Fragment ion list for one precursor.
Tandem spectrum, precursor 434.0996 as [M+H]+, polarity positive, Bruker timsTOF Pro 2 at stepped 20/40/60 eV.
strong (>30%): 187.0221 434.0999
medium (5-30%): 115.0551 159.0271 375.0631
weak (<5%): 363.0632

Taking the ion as [M+H]+, the neutral mass is 434.0996 - 1.0073 = 433.0923 Da.
Formula: C23H19N3O2S2, +1.0 ppm, RDBE 16 (one of 263 candidates at 10 ppm).
Product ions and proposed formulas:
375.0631 C21H15N2OS2+, loss of C2H5NO
187.0221 C11H7OS+, loss of C12H13N3OS
159.0271 C10H7S+, loss of C13H13N3O2S
Substructures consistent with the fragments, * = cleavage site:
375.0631 *Cc1ccc(-c2csc(NC(=O)c3sccc3-c3ccccc3)n2)cc1
187.0221 *C(=O)c1sccc1-c1ccccc1
159.0271 *c1sccc1-c1ccccc1
Record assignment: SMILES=CC(=O)NCc1ccc(-c2csc(NC(=O)c3sccc3-c3ccccc3)n2)cc1; formula=C23H19N3O2S2
